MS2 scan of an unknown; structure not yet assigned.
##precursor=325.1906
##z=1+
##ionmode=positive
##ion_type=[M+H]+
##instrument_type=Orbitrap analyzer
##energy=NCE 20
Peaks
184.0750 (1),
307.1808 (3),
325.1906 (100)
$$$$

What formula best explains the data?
C20H24N2O2
What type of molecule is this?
Cinchona alkaloids
Biosynthetic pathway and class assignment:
Alkaloids > Tryptophan alkaloids
Proposed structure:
C=CC1CN2CCC1CC2C(O)c1ccnc2ccc(OC)cc12
Source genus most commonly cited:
Cinchona
